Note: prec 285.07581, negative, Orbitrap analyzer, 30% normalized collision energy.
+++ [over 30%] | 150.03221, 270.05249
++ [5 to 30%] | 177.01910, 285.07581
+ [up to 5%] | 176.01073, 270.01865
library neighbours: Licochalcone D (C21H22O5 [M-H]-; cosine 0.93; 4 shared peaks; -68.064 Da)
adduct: [M-H]-
formula: C16H14O5
fragments: 270.05249 C15H10O5-, 177.01910 C9H5O4-, 150.03221 C8H6O3-
class: Chalcones and dihydrochalcones
np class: Shikimates and Phenylpropanoids > Flavonoids
groups: ketone; phenol; methoxy; benzene ring
name: Licochalcone B
smiles: COc1c(C=CC(=O)c2ccc(O)cc2)ccc(O)c1O
reported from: Glycyrrhiza inflata, Glycyrrhiza uralensis and others
